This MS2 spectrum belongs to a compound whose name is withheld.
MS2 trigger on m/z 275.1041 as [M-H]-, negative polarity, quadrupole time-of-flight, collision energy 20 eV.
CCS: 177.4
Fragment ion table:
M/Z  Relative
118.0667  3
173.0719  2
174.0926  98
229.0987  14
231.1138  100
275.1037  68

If [M-H]- is correct, the neutral compound is 275.1041 + 1.0073 = 276.1114 Da.
Filtering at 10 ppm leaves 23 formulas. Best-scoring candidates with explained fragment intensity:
C14H16N2O4 +1.3 ppm, 100%
C9H17ClN6O2 +4.4 ppm, 99%
C8H17N6O3P +5.1 ppm, 100%
Tie-break: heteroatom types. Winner C14H16N2O4 (+1.3 ppm, RDBE 8); runner-up C8H17N6O3P needs more element kinds.
Assign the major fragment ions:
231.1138 C13H15N2O2-, loss of carbon dioxide (CO2)
229.0987 C13H13N2O2-, loss of formic acid (or H2O + CO) (CH2O2)
174.0926 C11H12NO-, loss of C3H3NO3
118.0667 C8H8N-, loss of C6H7NO4
Fragment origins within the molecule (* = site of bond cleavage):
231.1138 *CNC(=O)c1ccc2c(c1)CCN2C(=O)CC
229.0987 *CNC(=O)c1ccc2c(c1)CCN2C(=O)CC
174.0926 *c1ccc2c(c1)CCN2C(=O)CC
118.0667 *c1ccc2c(c1)CCN2*
So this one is 2-[(1-propanoyl-2,3-dihydro-1H-indol-5-yl)formamido]acetic acid, C14H16N2O4, with SMILES CCC(=O)N1CCc2cc(C(=O)NCC(=O)O)ccc21.
